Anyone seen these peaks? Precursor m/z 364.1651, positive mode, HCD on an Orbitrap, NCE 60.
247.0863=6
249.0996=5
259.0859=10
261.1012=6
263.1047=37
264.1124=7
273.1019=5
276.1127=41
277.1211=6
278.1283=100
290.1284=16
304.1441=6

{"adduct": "[M+H]+", "formula": "C21H21N3O3", "fragments": "290.1284 C18H16N3O+, 278.1283 C17H16N3O+, 276.1127 C17H14N3O+", "rdbe": "13", "class": "Quinoline carboxylic acids", "name": "Ozenoxacin", "smiles": "CNc1ncc(-c2ccc3c(=O)c(C(=O)O)cn(C4CC4)c3c2C)cc1C"}
